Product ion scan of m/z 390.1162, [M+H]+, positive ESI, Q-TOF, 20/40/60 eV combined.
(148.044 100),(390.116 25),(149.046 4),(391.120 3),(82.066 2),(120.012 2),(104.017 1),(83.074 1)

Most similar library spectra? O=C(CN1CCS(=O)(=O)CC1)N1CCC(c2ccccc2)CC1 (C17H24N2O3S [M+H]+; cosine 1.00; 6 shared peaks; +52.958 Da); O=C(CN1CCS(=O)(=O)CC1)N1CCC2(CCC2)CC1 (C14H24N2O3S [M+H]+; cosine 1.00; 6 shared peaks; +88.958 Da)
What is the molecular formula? C15H23N3O5S2
Main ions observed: 148.044 C5H10NO2S+
Index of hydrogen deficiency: 6
Moieties: amide, sulfone, tertiary amine, sulfonamide, benzene ring
Compound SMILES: Cc1ccc(NC(=O)CN2CCS(=O)(=O)CC2)cc1S(=O)(=O)N(C)C
